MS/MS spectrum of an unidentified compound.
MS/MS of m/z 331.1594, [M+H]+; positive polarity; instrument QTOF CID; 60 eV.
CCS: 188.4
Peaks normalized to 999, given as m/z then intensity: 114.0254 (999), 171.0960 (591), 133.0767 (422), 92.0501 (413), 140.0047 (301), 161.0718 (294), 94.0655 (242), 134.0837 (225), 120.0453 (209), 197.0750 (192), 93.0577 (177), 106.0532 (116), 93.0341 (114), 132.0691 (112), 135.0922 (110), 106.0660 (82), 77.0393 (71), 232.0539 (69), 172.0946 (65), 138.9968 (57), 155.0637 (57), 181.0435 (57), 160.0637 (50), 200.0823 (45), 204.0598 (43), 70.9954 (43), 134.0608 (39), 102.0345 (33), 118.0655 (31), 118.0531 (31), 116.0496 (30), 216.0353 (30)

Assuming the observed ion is [M+H]+, M is 331.1594 - 1.0073 = 330.1521 Da.
45 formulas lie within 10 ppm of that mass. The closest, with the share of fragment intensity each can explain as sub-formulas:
C14H23FN4O2S -1.4 ppm, 96%
C17H22N4OS +2.1 ppm, 99%
C15H27N2O2PS -2.9 ppm, 97%
C15H24FN2O3P +3.8 ppm, 98%
C17H22N4OS was retained as the molecular formula: +2.1 ppm, RDBE 9, best fragment agreement.
With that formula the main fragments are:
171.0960 C8H15N2S+, loss of C9H8N2O
161.0718 C9H9N2O+, loss of C8H14N2S
140.0047 C5H4N2OS+, loss of C12H19N2
133.0767 C8H9N2+, loss of C9H14N2OS
114.0254 C4H6N2S+, loss of C13H17N2O
Annotation: Cc1ncc(C(=O)Nc2nc(CC(C)(C)C)cs2)c(C2CC2)n1, C17H22N4OS
